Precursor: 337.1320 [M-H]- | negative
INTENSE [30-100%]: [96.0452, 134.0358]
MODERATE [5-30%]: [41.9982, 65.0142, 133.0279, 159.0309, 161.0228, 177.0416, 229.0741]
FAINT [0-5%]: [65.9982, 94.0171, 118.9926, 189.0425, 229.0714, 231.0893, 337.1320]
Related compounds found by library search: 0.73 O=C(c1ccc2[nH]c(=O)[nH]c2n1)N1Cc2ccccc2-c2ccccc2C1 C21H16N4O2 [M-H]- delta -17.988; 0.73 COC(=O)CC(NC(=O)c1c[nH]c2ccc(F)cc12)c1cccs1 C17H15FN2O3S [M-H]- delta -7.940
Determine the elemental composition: C18H18N4O3
Interpreted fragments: 231.0893 C11H11N4O2-; 177.0416 C7H5N4O2-; 161.0228 C7H3N3O2-; 159.0309 C7H3N4O-; 134.0358 C6H4N3O-; 133.0279 C6H3N3O-; 96.0452 C5H6NO-; 41.9982 CNO-
Class-specific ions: 41.9982 = cyanate
Which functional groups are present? amide; alcohol; benzene ring; pyrazole; pyrimidine
Molecular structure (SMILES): O=C(NCC1(C(O)c2ccccc2)CC1)c1c[nH]n2c(=O)ccnc12
Which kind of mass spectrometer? Orbitrap ID-X
Collision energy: NCE 60%
